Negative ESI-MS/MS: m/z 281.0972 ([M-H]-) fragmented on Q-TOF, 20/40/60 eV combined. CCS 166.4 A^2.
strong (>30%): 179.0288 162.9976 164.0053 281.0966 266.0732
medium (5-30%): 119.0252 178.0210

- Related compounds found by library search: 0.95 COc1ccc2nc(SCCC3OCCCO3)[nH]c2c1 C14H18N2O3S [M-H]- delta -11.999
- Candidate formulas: C13H18N2O3S (+2.4 ppm), C8H13F3N6O2 (-2.6 ppm), C12H23ClO3S (-4.1 ppm), C16H14F4 (+4.7 ppm); 30 CHNOPSFCl formulas within 10 ppm
- From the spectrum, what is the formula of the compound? C13H18N2O3S
- Fragment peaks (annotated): 266.0732 C12H14N2O3S-, 179.0288 C8H7N2OS-, 178.0210 C8H6N2OS-, 164.0053 C7H4N2OS-, 162.9976 C7H3N2OS-
- Top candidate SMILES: COc1ccc2nc(SCCC(OC)OC)[nH]c2c1
